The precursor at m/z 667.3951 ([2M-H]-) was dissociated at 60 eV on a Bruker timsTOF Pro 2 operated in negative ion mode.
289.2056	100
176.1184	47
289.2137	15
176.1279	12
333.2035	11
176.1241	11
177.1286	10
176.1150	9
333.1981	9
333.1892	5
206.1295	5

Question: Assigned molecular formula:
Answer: C17H26N4O3
Question: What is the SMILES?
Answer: CC(C)CC(NC(=O)c1ccnc(N2CCN(C)CC2)c1)C(=O)O
